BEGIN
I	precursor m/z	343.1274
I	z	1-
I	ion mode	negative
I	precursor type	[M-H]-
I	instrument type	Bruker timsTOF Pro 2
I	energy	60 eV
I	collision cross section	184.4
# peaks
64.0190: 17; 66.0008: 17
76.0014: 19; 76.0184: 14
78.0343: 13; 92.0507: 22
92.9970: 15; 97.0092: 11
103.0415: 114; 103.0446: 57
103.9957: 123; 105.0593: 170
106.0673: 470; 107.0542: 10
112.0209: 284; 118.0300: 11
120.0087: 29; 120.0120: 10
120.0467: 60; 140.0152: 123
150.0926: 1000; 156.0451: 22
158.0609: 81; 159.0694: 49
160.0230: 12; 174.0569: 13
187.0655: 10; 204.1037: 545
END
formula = C16H19F3N2O3
groups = amide, lactam, benzene ring, trifluoromethyl
smiles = FC(F)(F)CN1CC(C(=O)Nc2cccc(COCC)c2)CC1=O
name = N-[3-(ethoxymethyl)phenyl]-5-oxo-1-(2,2,2-trifluoroethyl)pyrrolidine-3-carboxamide
